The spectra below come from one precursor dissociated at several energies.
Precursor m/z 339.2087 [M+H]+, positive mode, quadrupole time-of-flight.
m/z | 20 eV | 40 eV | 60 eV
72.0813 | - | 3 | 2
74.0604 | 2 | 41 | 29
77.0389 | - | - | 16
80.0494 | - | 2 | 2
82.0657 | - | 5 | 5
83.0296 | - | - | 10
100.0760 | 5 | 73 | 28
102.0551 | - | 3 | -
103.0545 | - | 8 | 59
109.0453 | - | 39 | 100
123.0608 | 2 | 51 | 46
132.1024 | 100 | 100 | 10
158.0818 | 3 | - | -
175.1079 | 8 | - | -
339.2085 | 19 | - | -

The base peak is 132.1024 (C6H14NO2+) when the collision energy is low and 109.0453 (C7H6F+) when it is high.
fragments: 132.1024 C6H14NO2+, 109.0453 C7H6F+, 100.0760 C5H10NO+, 77.0389 C6H5+, 74.0604 C3H8NO+
formula: C18H27FN2O3
name: N-[1-(3-fluorophenyl)-2,2-dimethylpropyl]-2-(methoxymethyl)morpholine-4-carboxamide
smiles: COCC1CN(C(=O)NC(c2cccc(F)c2)C(C)(C)C)CCO1
